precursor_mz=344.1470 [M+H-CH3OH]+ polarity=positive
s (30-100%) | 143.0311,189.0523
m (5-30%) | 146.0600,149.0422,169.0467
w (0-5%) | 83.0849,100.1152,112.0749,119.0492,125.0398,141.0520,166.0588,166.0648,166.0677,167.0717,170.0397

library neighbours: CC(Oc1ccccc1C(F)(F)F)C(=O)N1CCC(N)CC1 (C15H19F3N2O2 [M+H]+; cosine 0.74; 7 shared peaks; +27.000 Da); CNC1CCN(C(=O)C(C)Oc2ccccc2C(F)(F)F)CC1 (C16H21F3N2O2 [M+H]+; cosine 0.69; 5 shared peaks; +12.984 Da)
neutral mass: 375.1657
candidate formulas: C18H24F3NO4 (+0.5 ppm), C13H28ClF2N5OS (-3.1 ppm), C15H28ClF2NO5 (+9.4 ppm); 77 CHNOPSFCl formulas within 10 ppm
formula: C18H24F3NO4
fragments: 189.0523 C9H8F3O+; 146.0600 C9H8NO+; 125.0398 C7H6FO+
smiles: COC(=O)C(C)(C)C(C)(C)NC(=O)C(C)Oc1ccccc1C(F)(F)F
instrument: Bruker timsTOF Pro 2
collision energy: 40 eV
ccs: 168.8
